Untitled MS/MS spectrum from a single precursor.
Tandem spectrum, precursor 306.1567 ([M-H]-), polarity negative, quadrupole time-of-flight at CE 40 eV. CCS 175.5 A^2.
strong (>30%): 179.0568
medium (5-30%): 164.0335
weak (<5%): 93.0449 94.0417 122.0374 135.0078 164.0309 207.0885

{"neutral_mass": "307.1644", "precursor_ion": "C14H20N5O3-", "fragments": "179.0568 C7H7N4O2-", "formula": "C14H21N5O3", "rdbe": "7", "groups": "amide; imidazole; pyrimidine", "smiles": "CC(C(=O)NC(C)(C)C)n1cnc2c1c(=O)n(C)c(=O)n2C"}
